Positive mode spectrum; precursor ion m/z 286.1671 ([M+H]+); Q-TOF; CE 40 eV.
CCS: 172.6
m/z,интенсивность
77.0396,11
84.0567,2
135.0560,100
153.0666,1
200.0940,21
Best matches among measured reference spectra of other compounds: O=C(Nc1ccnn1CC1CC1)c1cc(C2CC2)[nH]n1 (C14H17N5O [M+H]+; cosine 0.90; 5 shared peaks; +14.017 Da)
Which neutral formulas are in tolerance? C7H21ClFN9 (+2.0 ppm), C15H19N5O (+3.0 ppm), C11H24FNO6 (+3.7 ppm), C12H25F2NO2S (+8.5 ppm); 14 CHNOPSFCl formulas within 10 ppm
Which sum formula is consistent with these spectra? C15H19N5O
List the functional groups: amide; pyrazole
What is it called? N-(1-cyclopentyl-1H-pyrazol-5-yl)-5-cyclopropyl-1H-pyrazole-3-carboxamide
Connectivity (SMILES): O=C(Nc1ccnn1C1CCCC1)c1cc(C2CC2)[nH]n1
